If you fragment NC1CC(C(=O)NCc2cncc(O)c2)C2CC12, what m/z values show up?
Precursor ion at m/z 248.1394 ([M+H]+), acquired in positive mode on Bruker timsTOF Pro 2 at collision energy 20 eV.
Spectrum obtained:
81.070 12 C6H9+
108.045 87 C6H6NO+
125.072 3 C6H9N2O+
151.051 28 C7H7N2O2+
188.108 10
231.113 100 C13H15N2O2+
248.140 33 C13H18N3O2+
CCS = 164.9
